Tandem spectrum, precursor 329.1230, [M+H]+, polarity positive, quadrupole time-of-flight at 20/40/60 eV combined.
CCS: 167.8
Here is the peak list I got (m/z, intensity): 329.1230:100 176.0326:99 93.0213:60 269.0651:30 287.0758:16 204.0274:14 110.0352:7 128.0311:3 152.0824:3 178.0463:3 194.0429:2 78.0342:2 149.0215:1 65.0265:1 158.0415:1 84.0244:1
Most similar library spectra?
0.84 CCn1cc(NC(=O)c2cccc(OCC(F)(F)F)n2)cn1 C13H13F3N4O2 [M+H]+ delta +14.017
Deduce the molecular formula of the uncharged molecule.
C14H15F3N4O2
Product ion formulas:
287.0758 C11H10F3N4O2+, 269.0651 C11H8F3N4O+, 176.0326 C7H5F3NO+
What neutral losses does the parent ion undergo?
C3H6 (propene) to 287.0758
Detected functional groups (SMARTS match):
amide, pyridine, pyrazole, trifluoromethyl
Can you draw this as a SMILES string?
CCCn1nccc1NC(=O)c1cccc(OCC(F)(F)F)n1
What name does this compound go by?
N-(1-propyl-1H-pyrazol-5-yl)-6-(2,2,2-trifluoroethoxy)pyridine-2-carboxamide
